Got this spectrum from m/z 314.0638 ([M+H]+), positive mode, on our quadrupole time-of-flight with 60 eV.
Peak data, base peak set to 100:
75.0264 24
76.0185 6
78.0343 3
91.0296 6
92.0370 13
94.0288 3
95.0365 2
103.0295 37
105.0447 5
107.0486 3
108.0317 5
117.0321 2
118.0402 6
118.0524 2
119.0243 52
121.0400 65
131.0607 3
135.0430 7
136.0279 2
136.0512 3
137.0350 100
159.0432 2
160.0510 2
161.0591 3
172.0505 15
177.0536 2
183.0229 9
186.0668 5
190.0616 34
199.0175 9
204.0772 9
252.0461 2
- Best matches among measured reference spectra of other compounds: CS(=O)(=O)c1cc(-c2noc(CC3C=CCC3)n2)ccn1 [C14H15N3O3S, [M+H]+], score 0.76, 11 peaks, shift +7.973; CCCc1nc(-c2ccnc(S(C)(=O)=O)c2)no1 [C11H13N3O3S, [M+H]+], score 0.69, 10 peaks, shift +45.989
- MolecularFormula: C12H15N3O3S2
- Top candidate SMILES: CSC(C)Cc1nc(-c2ccnc(S(C)(=O)=O)c2)no1
